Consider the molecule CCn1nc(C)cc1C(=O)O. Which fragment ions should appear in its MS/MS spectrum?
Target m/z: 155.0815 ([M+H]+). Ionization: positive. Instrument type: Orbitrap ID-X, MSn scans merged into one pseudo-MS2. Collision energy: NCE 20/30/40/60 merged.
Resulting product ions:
53.002:3 53.038:23 54.034:21 83.060:4[C4H7N2+] 109.039:93[C5H5N2O+] 111.091:6[C6H11N2+] 127.050:100[C5H7N2O2+] 155.081:76[C7H11N2O2+]
